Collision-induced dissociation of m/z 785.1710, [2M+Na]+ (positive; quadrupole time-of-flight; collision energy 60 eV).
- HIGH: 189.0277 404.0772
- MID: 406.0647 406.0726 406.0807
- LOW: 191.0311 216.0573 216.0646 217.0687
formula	C17H17ClFN3O4
smiles	NC(=O)c1ccc(CNC(=O)N2CCOC(c3ccc(F)c(Cl)c3)C2)o1
